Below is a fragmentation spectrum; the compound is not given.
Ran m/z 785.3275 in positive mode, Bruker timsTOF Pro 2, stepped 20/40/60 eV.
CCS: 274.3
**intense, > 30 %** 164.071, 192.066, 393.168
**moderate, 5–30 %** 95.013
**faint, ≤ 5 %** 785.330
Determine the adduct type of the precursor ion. [2M+H]+
Which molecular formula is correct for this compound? C20H20N6O3
SMILES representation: O=C(c1ccco1)N1CCCC1C(=O)Nc1cccc(-c2nnnn2C2CC2)c1
